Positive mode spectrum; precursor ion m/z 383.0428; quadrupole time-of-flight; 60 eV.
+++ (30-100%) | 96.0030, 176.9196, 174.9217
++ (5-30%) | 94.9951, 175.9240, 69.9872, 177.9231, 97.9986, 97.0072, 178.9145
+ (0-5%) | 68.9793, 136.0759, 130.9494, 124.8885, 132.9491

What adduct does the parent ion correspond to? [M+H]+. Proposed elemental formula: C16H19BrN2O2S. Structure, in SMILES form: COc1ccc(NC(=O)C(C)N(C)Cc2ccc(Br)s2)cc1. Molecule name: 2-{[(5-bromothiophen-2-yl)methyl](methyl)amino}-N-(4-methoxyphenyl)propanamide.
